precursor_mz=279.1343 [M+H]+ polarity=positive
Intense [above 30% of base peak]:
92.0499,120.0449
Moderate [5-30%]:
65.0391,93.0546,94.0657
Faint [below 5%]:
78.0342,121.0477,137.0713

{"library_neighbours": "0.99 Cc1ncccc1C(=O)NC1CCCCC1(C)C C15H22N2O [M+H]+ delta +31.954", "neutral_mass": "278.1267", "formula": "C14H18N2O4", "smiles": "Cc1ccncc1C(=O)NC1(CC(=O)O)CCOCC1", "name": "2-[4-(4-methylpyridine-3-amido)oxan-4-yl]acetic acid", "instrument": "Bruker timsTOF Pro 2", "collision_energy": "60 eV", "ccs": "166.2"}
